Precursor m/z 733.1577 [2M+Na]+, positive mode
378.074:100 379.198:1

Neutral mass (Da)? 355.0838
Neutral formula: C14H17N3O6S
Any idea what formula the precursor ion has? C28H34N6NaO12S2+
Instrument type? Bruker timsTOF Pro 2
Which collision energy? 20 eV
CCS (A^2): 256.4
